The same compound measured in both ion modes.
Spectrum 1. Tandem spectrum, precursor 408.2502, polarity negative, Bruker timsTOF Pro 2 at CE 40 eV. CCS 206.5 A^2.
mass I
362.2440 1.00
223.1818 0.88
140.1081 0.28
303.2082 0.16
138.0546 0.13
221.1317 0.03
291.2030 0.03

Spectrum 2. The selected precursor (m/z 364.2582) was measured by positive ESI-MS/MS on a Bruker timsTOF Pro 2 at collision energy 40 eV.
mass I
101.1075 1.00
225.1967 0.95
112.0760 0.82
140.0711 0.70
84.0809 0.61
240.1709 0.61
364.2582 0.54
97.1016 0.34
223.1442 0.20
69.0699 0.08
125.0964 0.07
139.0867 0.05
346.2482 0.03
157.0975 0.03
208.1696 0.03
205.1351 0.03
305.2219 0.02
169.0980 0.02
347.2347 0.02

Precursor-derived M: 363.2520 from 408.2502 as [M+HCOO]-, 363.2509 from 364.2582 as [M+H]+.
{"formula": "C20H33N3O3", "fragments": "from the [M+H]+ precursor, 225.1967 C13H25N2O+, 140.0711 C7H10NO2+, 112.0760 C6H10NO+, 101.1075 C5H13N2+, 84.0809 C5H10N+", "smiles": "O=C(CC1CCCCC1)NC1CN(C(=O)C2CCNC(=O)CC2)CC1C", "name": "rac-2-cyclohexyl-N-[(3R,4S)-4-methyl-1-(7-oxoazepane-4-carbonyl)pyrrolidin-3-yl]acetamide"}
